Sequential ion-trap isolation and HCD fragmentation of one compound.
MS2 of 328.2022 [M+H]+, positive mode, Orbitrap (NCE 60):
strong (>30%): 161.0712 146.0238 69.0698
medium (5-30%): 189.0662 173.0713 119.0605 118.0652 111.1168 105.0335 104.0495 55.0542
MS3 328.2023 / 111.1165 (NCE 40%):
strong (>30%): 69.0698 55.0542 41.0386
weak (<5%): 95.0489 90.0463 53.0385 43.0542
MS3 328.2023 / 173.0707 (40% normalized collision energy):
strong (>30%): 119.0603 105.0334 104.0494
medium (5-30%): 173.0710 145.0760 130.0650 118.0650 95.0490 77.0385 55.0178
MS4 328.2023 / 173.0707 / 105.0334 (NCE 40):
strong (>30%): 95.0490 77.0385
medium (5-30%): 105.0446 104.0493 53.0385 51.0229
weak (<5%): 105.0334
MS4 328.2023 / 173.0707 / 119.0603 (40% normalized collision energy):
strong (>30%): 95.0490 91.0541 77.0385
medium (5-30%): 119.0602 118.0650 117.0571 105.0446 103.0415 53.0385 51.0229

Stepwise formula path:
C19H26N3O2+, minus C11H11N3O2 gives C8H15+
C19H26N3O2+, minus C9H17NO gives C10H9N2O+, minus C3H2O gives C7H7N2+
{"formula": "C19H25N3O2", "smiles": "CC1(C)CCC(C(=O)NCCc2nnc(-c3ccccc3)o2)CC1"}
